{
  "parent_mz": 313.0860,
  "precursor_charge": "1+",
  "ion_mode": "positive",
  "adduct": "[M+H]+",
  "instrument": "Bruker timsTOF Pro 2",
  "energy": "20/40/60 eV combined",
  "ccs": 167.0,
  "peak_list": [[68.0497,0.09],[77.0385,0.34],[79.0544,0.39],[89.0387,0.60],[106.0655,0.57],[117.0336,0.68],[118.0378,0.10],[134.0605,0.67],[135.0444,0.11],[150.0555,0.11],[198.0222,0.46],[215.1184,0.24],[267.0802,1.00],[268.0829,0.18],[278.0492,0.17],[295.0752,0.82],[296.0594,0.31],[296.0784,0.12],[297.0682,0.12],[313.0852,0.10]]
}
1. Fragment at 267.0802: C12H15N2O3S+
2. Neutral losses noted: H2O (water) to 295.0752; CH2O2 (formic acid (or H2O + CO)) to 267.0802
3. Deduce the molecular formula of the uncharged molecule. C13H16N2O5S
4. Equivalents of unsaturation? 7
5. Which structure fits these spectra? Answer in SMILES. Cc1ccc(S(=O)(=O)N2CCC(C(=O)O)C2)cc1C(N)=O
6. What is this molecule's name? 1-(3-carbamoyl-4-methylbenzenesulfonyl)pyrrolidine-3-carboxylic acid
